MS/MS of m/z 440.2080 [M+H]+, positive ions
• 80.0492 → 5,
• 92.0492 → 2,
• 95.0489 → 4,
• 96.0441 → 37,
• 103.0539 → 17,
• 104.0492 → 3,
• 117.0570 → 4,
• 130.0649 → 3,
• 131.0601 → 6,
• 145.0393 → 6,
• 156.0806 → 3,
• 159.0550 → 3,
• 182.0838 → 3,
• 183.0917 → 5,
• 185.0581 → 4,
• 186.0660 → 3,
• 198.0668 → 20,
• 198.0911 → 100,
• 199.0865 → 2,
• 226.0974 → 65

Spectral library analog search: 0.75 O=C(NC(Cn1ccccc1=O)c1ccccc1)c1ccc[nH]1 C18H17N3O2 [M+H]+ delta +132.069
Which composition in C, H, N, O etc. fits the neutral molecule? C26H25N5O2
Enter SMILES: O=C(Nc1cc(C2CC2)nn1-c1ccccc1)NC(Cn1ccccc1=O)c1ccccc1
MS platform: Orbitrap ID-X
Which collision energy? 60% (normalized)
